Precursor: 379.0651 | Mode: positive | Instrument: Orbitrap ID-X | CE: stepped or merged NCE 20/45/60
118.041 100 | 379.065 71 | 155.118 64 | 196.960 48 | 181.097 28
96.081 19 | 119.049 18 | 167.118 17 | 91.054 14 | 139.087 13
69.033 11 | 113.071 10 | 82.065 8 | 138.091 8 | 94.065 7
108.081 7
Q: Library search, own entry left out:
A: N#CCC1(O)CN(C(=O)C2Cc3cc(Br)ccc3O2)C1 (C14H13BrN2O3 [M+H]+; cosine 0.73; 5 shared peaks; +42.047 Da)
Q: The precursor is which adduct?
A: [M+H]+
Q: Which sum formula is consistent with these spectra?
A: C17H19BrN2O3
Q: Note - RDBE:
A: 9
Q: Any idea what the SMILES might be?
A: O=C1CC2(CCN(C(=O)C3COc4ccc(Br)cc43)CC2)CN1
